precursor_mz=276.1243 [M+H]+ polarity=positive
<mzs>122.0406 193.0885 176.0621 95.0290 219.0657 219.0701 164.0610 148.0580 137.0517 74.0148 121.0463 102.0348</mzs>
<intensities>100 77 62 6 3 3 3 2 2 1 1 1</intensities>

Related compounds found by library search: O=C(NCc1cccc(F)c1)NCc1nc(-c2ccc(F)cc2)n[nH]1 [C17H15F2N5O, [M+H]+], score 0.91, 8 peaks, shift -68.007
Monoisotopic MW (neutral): 275.1182
Candidate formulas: C8H17N7O2S (+2.1 ppm), C13H14FN5O (-4.4 ppm), C15H17NO4 (+4.6 ppm), C12H21NO4S (-7.7 ppm), C10H18ClN5O2 (+7.7 ppm); 18 CHNOPSFCl formulas within 10 ppm
Composition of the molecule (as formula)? C13H14FN5O
Which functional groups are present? urea, benzene ring, aryl fluoride
Molecular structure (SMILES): C=CCNC(=O)NCc1nc(-c2ccc(F)cc2)n[nH]1
Proposed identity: 1-{[3-(4-fluorophenyl)-1H-1,2,4-triazol-5-yl]methyl}-3-(prop-2-en-1-yl)urea
Which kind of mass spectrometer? Bruker timsTOF Pro 2
Energy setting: 20/40/60 eV combined
CCS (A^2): 163.9
